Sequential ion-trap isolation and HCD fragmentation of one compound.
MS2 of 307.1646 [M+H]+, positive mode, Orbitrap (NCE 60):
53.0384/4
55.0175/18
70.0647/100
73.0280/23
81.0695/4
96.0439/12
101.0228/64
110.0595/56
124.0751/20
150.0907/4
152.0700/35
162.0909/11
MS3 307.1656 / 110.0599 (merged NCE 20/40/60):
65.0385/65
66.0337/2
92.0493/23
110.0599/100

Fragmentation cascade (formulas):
C16H23N2O4+, minus C10H15NO3 gives C6H8NO+
{"formula": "C16H22N2O4", "smiles": "CCOC(=O)CCC(=O)N1CCC(Oc2ccc(C)cn2)C1"}
